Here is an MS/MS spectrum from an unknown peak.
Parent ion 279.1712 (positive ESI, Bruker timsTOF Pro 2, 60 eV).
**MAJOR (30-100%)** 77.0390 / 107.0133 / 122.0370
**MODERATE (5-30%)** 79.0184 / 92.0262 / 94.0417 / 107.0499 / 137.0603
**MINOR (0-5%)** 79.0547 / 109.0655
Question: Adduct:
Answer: [M+H]+
Question: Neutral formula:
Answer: C15H22N2O3
Question: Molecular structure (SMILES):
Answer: CNCC1CCN(C(=O)c2cc(OC)cc(OC)c2)C1
